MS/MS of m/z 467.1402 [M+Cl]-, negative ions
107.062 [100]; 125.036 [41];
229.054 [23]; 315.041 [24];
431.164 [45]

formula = C23H21FN6O2
fragments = 431.164 C23H20FN6O2-; 107.062 C6H7N2-
smiles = Cc1cccc(NC(=O)C2CCCN(c3ncnc4onc(-c5ccc(F)cc5)c34)C2)n1
name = 1-[3-(4-fluorophenyl)-[1,2]oxazolo[5,4-d]pyrimidin-4-yl]-N-(6-methylpyridin-2-yl)piperidine-3-carboxamide
instrument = Orbitrap ID-X
collision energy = NCE 15/20/60 merged
